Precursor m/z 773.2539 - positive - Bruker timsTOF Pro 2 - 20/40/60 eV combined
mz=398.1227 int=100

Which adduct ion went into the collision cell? [2M+Na]+. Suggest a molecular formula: C20H17N5O3.
